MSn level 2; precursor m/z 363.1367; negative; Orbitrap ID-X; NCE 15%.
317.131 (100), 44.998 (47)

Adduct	[M+HCOO]-
Formula	C17H19FN2O3
Smiles	Cc1c(CNC(=O)C2CCN(C)C(=O)C2)oc2ccc(F)cc12
Name	N-[(5-fluoro-3-methyl-1-benzofuran-2-yl)methyl]-1-methyl-2-oxopiperidine-4-carboxamide
